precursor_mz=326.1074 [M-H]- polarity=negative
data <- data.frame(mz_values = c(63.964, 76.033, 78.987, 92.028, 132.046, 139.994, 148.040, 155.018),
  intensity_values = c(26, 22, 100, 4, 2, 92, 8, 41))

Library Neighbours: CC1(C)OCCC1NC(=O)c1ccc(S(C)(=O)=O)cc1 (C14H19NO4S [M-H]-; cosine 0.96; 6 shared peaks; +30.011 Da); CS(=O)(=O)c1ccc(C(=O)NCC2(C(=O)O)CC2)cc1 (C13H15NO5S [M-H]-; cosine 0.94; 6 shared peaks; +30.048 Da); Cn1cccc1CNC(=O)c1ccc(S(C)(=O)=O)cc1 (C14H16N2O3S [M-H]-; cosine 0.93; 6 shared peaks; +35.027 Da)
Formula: C15H21NO5S
Precursor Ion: C15H20NO5S-
Fragments: 155.018 C7H7O2S-; 148.040 C8H6NO2-; 139.994 C6H4O2S-; 78.987 CH3O2S-; 76.033 C6H4-; 63.964 O2S-
Smiles: CC(C)(C)CN(CC(=O)O)C(=O)c1ccc(S(C)(=O)=O)cc1
Instrument: Bruker timsTOF Pro 2
Collision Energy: 60 eV
Ccs: 180.1
